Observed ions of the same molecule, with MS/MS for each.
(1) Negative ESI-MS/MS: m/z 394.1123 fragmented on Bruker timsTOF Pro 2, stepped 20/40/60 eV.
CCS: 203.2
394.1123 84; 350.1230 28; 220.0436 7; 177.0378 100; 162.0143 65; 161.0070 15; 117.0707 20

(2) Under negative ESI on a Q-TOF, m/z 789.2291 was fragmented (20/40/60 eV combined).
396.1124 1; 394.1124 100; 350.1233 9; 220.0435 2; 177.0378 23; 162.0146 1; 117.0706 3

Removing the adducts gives 395.1196 from 394.1123 as [M-H]-, 395.1182 from 789.2291 as [2M-H]-.
1. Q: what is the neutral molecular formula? C22H21NO4S
2. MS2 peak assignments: from the [M-H]- precursor, 350.1230 C21H20NO2S-; 177.0378 C10H9OS-; 162.0143 C9H6OS-; 161.0070 C9H5OS-; 117.0707 C9H9-
3. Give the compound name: (3S,4R)-1-(5-methoxy-3-methyl-1-benzothiophene-2-carbonyl)-4-phenylpyrrolidine-3-carboxylic acid
4. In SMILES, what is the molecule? COc1ccc2sc(C(=O)N3CC(C(=O)O)C(c4ccccc4)C3)c(C)c2c1
